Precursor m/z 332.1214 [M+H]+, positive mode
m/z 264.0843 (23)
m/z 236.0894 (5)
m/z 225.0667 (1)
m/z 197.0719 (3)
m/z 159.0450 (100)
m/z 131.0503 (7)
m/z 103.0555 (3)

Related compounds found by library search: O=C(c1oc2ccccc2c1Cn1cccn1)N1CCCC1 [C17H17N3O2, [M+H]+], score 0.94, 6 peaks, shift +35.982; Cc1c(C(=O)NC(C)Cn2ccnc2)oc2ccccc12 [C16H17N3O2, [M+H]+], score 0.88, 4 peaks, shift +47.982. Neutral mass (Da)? 331.1132. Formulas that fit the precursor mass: C9H22FN5O3S2 (-2.1 ppm), C17H15F2N3O2 (+2.7 ppm), C16H20ClF2NO2 (-2.8 ppm), C12H16ClF2N7 (+5.3 ppm), C20H14FN3O (+6.1 ppm); 58 CHNOPSFCl formulas within 10 ppm. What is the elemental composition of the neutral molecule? C17H15F2N3O2. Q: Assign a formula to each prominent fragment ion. 264.0843 C14H12F2NO2+; 236.0894 C13H12F2NO+; 159.0450 C10H7O2+. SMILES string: O=C(c1oc2ccccc2c1Cn1cccn1)N1CC(F)C(F)C1. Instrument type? Bruker timsTOF Pro 2. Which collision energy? 40 eV. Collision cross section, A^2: 173.9.
